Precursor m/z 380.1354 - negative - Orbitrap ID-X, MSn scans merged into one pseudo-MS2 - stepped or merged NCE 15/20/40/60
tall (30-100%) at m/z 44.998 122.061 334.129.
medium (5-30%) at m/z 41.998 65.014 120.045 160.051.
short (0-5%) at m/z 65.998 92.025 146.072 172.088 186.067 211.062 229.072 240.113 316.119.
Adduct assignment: [M+HCOO]-. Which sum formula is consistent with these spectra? C18H17N5O2. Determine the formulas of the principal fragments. 334.129 C18H16N5O2-, 122.061 C7H8NO-, 120.045 C7H6NO-. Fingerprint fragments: 41.998 = cyanate. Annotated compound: Lck inhibitor 2. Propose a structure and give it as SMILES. Cc1ccc(O)cc1Nc1ccnc(Nc2cccc(C(N)=O)c2)n1.
